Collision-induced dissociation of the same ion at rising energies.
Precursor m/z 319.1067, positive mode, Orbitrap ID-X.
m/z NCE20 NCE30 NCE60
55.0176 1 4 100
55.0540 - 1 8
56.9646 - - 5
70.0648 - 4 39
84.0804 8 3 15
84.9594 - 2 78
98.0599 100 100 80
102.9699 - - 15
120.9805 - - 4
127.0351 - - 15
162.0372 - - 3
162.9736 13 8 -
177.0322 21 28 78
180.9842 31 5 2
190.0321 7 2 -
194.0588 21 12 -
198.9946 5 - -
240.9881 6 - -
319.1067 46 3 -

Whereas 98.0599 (C5H8NO+) is the most intense fragment under gentle conditions, 55.0176 (C3H3O+) prevails under harsh ones.
- Identify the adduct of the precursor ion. [M+H]+
- Interpreted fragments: 194.0588 C8H8F4N+; 177.0322 C8H5F4+; 127.0351 C7H5F2+; 98.0599 C5H8NO+; 84.0804 C5H10N+; 70.0648 C4H8N+; 55.0176 C3H3O+
- Neutral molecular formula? C14H14F4N2O2
- Top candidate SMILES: O=C1CCCC(C(=O)NCc2ccc(F)cc2C(F)(F)F)N1
